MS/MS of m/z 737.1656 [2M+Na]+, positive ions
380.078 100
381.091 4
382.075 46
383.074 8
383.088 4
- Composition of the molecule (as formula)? C18H16ClN3O3
- Instrument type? Bruker timsTOF Pro 2
- CE: 20 eV
- CCS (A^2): 250.6
